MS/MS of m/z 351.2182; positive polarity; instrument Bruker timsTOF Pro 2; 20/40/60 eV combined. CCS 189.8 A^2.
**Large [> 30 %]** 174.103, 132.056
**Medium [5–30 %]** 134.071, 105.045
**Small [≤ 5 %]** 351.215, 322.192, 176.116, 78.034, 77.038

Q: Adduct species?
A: [M+H]+
Q: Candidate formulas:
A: C13H28ClFN8 (-0.1 ppm), C21H26N4O (+0.7 ppm), C13H27F5N4O (+1.2 ppm), C16H26F4N4 (+4.5 ppm), C17H34O5S (-5.1 ppm); 28 CHNOPSFCl formulas within 10 ppm
Q: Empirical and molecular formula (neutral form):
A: C21H26N4O
Q: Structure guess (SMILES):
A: c1c(CNCC2CCOC2c2ccccc2)cnc2c1cnn2C(C)C
